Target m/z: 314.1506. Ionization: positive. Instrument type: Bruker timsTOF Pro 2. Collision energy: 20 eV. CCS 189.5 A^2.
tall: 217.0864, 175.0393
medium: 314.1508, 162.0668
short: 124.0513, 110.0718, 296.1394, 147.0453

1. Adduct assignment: [M+H]+
2. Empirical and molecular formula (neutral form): C17H19N3O3
3. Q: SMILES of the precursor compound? CCCOc1ccc2c(c1)OCC(C(=O)Nc1cnn(C)c1)=C2
